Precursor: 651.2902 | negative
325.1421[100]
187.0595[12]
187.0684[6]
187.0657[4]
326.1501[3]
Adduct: [2M-H]-
Neutral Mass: 326.1491
Formula: C16H18N6O2
Groups: amide; benzene ring; morpholine; pyrazole
Smiles: Cc1n[nH]c(C)c1C1COCCN1C(=O)c1ccc2[nH]nnc2c1
Instrument: Bruker timsTOF Pro 2
Collision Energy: 20/40/60 eV combined
Ccs: 245.4
